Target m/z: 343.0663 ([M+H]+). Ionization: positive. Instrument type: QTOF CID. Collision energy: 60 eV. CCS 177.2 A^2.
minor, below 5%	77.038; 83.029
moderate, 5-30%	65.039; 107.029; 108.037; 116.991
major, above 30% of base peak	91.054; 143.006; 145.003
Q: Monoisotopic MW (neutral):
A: 342.0605
Q: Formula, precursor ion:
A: C15H17ClFN2O2S+
Q: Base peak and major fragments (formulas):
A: 143.006 C7H5ClF+; 108.037 C7H5F+; 107.029 C7H4F+; 91.054 C7H7+
Q: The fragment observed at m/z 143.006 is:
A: C7H5ClF+
Q: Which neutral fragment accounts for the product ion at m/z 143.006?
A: C8H12N2O2S
Q: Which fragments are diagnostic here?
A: 91.054 = benzyl/tropylium, 77.038 = phenyl
Q: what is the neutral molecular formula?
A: C15H16ClFN2O2S
Q: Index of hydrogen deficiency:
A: 8
Q: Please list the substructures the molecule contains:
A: secondary amine; sulfonamide; benzene ring; aryl fluoride; aryl chloride
Q: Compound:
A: 3-({[(2-chloro-6-fluorophenyl)methyl]amino}methyl)-N-methylbenzene-1-sulfonamide
Q: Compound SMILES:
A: CNS(=O)(=O)c1cccc(CNCc2c(F)cccc2Cl)c1
